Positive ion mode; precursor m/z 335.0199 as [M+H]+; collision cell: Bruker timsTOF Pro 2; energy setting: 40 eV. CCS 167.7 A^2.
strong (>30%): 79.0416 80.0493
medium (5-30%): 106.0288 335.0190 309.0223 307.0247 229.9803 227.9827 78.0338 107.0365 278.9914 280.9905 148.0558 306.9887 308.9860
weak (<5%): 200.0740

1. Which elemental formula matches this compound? C15H12BrFN2O
2. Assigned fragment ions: 307.0247 C14H13BrFN2+; 227.9827 C9H8BrFN+; 106.0288 C6H4NO+; 80.0493 C5H6N+; 79.0416 C5H5N+
3. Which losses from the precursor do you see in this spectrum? CO (carbon monoxide) to 307.0247
4. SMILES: N1(C(=O)c2ccncc2)CCCc2c(F)cc(Br)cc21
